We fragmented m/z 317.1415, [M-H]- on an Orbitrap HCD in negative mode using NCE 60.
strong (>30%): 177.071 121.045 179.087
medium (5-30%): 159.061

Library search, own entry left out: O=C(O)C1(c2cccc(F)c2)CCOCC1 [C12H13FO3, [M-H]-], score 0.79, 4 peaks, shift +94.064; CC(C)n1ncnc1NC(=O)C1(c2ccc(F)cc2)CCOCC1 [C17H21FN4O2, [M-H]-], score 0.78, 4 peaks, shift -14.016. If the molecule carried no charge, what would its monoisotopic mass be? 318.1492. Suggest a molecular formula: C16H19FN4O2. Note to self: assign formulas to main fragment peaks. 159.061 C11H8F-; 121.045 C8H6F-. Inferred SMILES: CCn1cnnc1NC(=O)C1(c2cccc(F)c2)CCOCC1.
